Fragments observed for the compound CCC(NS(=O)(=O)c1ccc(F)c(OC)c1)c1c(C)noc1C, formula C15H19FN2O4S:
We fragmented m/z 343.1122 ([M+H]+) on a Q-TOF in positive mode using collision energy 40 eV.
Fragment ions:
77.0389: 156
79.0547: 128
80.0500: 120
81.0578: 202
94.0654: 131
95.0293: 103
95.0734: 236
96.0812: 999
97.0646: 74
98.0605: 123
107.0614: 68
110.0608: 81
125.0402: 774
125.0716: 162
138.0920: 902
153.0461: 92
189.0026: 128
Collision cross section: 177.3
